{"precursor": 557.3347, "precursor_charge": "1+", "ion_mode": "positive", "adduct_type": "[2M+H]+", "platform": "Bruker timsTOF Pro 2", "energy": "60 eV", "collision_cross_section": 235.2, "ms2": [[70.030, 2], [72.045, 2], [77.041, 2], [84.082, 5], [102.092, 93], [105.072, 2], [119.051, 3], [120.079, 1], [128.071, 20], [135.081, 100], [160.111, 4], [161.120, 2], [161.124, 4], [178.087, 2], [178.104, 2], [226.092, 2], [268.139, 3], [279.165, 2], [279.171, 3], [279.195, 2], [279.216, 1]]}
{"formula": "C15H22N2O3", "smiles": "COc1cc(C)cc(CNC(=O)N2CCOCC2C)c1"}
